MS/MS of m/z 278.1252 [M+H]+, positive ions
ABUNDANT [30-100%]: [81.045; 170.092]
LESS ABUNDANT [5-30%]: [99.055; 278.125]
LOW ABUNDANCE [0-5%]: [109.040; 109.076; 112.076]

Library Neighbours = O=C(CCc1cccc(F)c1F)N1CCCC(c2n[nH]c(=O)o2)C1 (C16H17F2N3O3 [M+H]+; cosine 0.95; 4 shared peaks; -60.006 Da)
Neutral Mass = 277.1175
Candidate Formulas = C12H15N5O3 (+1.6 ppm), C7H18F3N5OS (-1.8 ppm), C12H23NO2S2 (+3.3 ppm), C10H20N3O4P (-4.4 ppm), C8H19F3N3O2P (+4.4 ppm); 9 CHNOPSFCl formulas within 5 ppm
Formula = C12H15N5O3
Smiles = O=C(Cc1ccn[nH]1)N1CCC(c2n[nH]c(=O)o2)CC1
Instrument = Orbitrap ID-X
Collision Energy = 30% (normalized)
